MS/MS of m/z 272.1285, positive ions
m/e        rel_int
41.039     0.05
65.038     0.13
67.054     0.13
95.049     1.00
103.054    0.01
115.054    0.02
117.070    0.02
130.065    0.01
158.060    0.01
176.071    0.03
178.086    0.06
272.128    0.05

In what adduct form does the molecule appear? [M+H]+
What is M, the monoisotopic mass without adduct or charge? 271.1208
Identify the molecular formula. C16H17NO3
Present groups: carboxylic acid; tertiary amine; benzene ring; furan
Inferred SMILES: Cc1ccoc1CN1CCc2c(cccc2C(=O)O)C1
Instrument: Orbitrap ID-X, MSn scans merged into one pseudo-MS2
Energy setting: merged NCE 15/20/40/60
